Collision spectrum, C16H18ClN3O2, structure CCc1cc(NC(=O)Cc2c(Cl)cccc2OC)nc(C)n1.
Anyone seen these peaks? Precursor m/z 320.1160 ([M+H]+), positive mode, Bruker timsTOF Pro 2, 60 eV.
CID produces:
80.050 7
82.053 3
89.039 14
91.055 5
95.061 3
96.069 8
97.077 36
99.000 8
121.077 8
122.074 3
123.080 64
125.016 63
127.031 2
138.103 100
155.027 4
Collision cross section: 176.7
